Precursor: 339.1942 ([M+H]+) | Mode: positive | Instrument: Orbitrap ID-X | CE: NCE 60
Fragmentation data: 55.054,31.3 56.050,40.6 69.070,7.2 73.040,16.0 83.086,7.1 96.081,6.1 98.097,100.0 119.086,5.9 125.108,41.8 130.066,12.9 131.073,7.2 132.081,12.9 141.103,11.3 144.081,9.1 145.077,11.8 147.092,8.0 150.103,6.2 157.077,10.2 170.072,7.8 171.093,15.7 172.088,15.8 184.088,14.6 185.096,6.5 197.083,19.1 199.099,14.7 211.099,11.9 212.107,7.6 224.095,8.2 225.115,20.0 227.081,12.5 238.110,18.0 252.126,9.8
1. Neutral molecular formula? C18H22N6O
2. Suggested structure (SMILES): c1(Nc2nc3nonc3nc2N2CCC(C)CC2)cccc(C)c1C
